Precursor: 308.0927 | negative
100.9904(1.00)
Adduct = [M-H]-
Formula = C13H16ClN5O2
Fragments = 100.9904 C3H2ClN2-
Smiles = C(=O)(NC1CC(Cn2cccn2)CC1O)c1[nH]ncc1Cl
Instrument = Bruker timsTOF Pro 2
Collision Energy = 40 eV
Ccs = 190.9
